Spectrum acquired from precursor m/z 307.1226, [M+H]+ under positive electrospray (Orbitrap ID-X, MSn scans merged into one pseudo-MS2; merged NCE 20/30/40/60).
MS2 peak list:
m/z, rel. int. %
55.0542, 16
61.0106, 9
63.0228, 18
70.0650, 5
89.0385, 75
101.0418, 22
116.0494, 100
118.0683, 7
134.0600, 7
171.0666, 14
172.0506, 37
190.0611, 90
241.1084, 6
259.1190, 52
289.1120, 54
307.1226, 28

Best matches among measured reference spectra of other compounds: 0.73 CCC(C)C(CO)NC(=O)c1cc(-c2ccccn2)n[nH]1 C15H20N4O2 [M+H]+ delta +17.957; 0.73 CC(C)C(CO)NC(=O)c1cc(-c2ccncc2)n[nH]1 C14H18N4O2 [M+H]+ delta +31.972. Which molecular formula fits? C14H18N4O2S. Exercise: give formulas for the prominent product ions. 289.1120 C14H17N4OS+, 259.1190 C13H15N4O2+, 172.0506 C9H6N3O+, 171.0666 C9H7N4+, 101.0418 C5H9S+, 63.0228 C5H3+, 61.0106 C2H5S+, 55.0542 C4H7+. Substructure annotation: amide; alcohol; thioether; pyridine; pyrazole. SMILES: CSCCC(CO)NC(=O)c1cc(-c2ccccn2)n[nH]1. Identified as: N-)1-hydroxy-4-(methylsulfanyl)butan-2-yl(-3-(pyridin-2-yl)-1H-pyrazole-5-carboxamide.
